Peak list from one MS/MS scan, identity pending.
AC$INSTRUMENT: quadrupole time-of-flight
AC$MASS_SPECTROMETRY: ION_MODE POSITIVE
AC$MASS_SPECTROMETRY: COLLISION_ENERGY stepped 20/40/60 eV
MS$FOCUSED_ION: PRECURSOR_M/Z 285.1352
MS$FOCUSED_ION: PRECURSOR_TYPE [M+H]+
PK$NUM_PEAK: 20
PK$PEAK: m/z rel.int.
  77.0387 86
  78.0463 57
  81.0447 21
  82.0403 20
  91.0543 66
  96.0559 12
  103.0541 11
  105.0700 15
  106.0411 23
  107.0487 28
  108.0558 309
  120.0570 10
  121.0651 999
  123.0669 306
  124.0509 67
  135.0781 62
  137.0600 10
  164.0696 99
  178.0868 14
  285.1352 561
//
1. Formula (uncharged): C15H16N4O2
2. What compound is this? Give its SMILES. COc1ccc(CCc2nc(-c3cnn(C)c3)no2)cc1
